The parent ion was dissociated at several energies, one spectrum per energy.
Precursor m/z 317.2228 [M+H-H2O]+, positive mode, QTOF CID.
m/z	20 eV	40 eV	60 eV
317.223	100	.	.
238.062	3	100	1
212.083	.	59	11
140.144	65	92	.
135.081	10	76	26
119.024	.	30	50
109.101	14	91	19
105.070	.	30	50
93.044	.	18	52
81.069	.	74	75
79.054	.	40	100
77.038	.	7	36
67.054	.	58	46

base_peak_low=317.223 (C19H29N2O2+); base_peak_high=79.054 (C6H7+)
1. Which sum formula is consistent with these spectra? C19H30N2O3
2. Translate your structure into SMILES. C(CNC(=O)N(C)CC1(O)CCCCCC1)c1ccccc1OC
3. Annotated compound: 1-[(1-hydroxycycloheptyl)methyl]-3-[2-(2-methoxyphenyl)ethyl]-1-methylurea
